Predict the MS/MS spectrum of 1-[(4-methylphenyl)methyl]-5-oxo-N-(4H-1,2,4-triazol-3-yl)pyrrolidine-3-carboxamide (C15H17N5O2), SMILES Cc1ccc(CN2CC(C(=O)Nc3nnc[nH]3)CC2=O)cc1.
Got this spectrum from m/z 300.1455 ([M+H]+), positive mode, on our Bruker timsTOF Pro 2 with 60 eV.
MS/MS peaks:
77.0395,37%  79.0550,31%  85.0518,4%  103.0548,24%  105.0705,100%
111.0308,3%
CCS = 164.2
